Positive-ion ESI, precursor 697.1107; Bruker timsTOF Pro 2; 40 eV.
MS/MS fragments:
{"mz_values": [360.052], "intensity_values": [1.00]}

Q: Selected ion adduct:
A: [2M+Na]+
Q: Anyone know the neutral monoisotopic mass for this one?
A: 337.0620
Q: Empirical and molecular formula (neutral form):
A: C15H15NO6S
Q: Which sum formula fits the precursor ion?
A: C30H30N2NaO12S2+
